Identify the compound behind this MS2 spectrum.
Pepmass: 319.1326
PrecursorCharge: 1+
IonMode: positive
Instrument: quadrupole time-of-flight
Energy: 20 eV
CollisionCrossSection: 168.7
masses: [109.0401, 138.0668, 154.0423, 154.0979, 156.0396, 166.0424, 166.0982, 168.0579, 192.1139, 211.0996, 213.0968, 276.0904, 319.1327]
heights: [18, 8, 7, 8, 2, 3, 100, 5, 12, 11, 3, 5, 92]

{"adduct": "[M+H]+", "formula": "C16H19ClN4O", "smiles": "Cc1nc(C(=O)N2CCCN(c3ccccc3Cl)CC2)c[nH]1", "name": "1-(2-chlorophenyl)-4-(2-methyl-1H-imidazole-4-carbonyl)-1,4-diazepane"}
